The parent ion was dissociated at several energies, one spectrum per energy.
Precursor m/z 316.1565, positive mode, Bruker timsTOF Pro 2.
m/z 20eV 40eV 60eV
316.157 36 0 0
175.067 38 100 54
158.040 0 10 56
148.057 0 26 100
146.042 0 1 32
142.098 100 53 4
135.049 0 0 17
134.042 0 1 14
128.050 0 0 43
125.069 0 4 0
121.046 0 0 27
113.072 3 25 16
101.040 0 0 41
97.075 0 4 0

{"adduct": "[M+H]+", "formula": "C16H18FN5O", "name": "1-(1-{[3-(2-fluorophenyl)-1H-pyrazol-4-yl]methyl}azetidin-3-yl)imidazolidin-2-one", "smiles": "O=C1NCCN1C1CN(Cc2c[nH]nc2-c2ccccc2F)C1"}
